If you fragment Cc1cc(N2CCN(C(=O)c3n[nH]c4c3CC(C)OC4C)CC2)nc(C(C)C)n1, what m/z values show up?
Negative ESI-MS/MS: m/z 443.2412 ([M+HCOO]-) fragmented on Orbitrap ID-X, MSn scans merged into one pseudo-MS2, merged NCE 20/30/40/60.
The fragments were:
[41.9983,23] / [107.0612,13]
[150.1032,27] / [151.0874,14]
[176.0826,9] / [219.1245,13]
[220.1088,10] / [397.2356,100]
